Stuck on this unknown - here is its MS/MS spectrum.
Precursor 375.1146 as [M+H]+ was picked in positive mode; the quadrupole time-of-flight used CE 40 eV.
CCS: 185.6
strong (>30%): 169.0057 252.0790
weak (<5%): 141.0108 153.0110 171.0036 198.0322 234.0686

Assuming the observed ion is [M+H]+, M is 375.1146 - 1.0073 = 374.1073 Da.
Formula: C16H23ClN2O4S, +1.7 ppm, RDBE 6 (one of 139 candidates at 10 ppm).
Assign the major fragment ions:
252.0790 C13H15ClNO2+, loss of C3H9NO2S
169.0057 C8H6ClO2+, loss of C8H18N2O2S
Final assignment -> 4-chloro-3-{[4-(propane-1-sulfonamido)piperidin-1-yl]methyl}benzoic acid, C16H23ClN2O4S, CCCS(=O)(=O)NC1CCN(Cc2cc(C(=O)O)ccc2Cl)CC1
